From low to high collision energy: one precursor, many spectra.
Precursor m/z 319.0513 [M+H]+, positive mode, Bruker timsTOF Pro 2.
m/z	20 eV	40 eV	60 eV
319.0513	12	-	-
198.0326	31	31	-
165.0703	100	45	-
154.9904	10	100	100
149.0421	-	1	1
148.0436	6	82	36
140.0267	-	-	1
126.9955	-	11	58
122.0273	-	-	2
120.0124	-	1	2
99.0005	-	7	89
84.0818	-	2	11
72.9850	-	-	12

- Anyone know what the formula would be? C12H15ClN2O4S
- Name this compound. 5-chloro-N-[2-(1,1-dioxo-1lambda6,2-thiazolidin-2-yl)ethyl]-2-hydroxybenzamide
- What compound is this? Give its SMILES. c1cc(O)c(C(=O)NCCN2CCCS2(=O)=O)cc1Cl
